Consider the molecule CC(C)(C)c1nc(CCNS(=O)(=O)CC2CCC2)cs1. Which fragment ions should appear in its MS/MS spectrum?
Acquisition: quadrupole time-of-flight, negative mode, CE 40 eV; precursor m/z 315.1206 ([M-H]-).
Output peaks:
S above 30% of base peak: 70.997, 148.043
M 5-30%: 78.974, 154.069, 91.981, 133.031, 315.123, 120.011, 183.096
W below 5%: 64.971, 107.016
Ion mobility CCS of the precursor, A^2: 185.0
